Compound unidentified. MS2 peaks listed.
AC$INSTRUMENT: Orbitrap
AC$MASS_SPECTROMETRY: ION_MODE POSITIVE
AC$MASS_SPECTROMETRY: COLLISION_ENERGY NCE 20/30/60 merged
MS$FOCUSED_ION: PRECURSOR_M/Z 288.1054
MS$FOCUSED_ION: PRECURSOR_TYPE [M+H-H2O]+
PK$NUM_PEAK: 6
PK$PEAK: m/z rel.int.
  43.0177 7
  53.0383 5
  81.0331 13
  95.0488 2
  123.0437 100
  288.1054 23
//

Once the [M+H-H2O]+ adduct is accounted for, M = 288.1054 + 17.0033 = 305.1087 Da.
Accurate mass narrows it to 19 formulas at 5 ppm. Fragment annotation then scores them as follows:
C16H19NO3S +0.4 ppm, 100%
C13H20FNO4S -3.3 ppm, 100%
C10H20N5O2PS +3.8 ppm, 100%
C13H17F2NO5 +4.0 ppm, 100%
C16H19NO3S and C13H17F2NO5 explain the fragments about equally well. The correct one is C16H19NO3S (+0.4 ppm, RDBE 8).
Assign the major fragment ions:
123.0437 C7H7O2+, loss of C9H11NS
81.0331 C5H5O+, loss of C11H13NOS
53.0383 C4H5+, loss of C12H13NO2S
43.0177 C2H3O+, loss of C14H15NOS
Substructures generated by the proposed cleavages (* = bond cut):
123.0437 *C(=O)c1cc(C)oc1C
What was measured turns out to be Cc1cc(C(=O)NCC2(O)CCCc3sccc32)c(C)o1, i.e. C16H19NO3S.
